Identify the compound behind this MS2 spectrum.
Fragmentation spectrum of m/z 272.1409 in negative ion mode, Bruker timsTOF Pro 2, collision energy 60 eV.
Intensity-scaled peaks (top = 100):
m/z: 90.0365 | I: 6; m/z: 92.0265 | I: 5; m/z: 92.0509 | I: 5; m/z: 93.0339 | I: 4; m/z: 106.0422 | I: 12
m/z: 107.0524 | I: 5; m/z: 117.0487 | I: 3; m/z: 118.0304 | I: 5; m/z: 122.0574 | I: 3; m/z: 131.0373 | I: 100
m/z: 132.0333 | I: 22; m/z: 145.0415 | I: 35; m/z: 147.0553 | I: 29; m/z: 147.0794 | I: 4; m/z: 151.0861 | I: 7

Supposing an [M-H]- ion, M works out to 272.1409 + 1.0073 = 273.1482 Da.
10 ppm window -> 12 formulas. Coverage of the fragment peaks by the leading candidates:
C8H19N9S -0.9 ppm, 35%
C15H19N3O2 +1.6 ppm, 92%
C10H20ClN7 +4.8 ppm, 46%
C10H19F4N3O +6.4 ppm, 63%
C8H16FN9O +7.3 ppm, 42%
Result: C15H19N3O2 explains the most MS/MS signal at +1.6 ppm, RDBE 8.
The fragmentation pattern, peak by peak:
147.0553 C8H7N2O-, loss of C7H11NO
132.0333 C7H4N2O-, loss of C8H14NO
107.0524 C7H7O-, loss of C8H11N3O
106.0422 C5H4N3-, loss of C10H14O2
92.0265 C4H2N3-, loss of C11H16O2
Assign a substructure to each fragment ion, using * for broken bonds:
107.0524 *Cc1cccc(O)c1
We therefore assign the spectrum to C1(c2nnc(NCc3cccc(O)c3)o2)CCCCC1, a compound of formula C15H19N3O2.
